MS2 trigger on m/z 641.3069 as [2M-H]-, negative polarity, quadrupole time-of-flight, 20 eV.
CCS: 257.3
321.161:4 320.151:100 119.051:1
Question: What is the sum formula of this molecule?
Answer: C17H23NO5
Question: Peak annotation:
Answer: 320.151 C17H22NO5-
Question: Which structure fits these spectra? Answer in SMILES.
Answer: COCC1(C(=O)O)CCN(C(=O)C(C)Oc2ccccc2)CC1
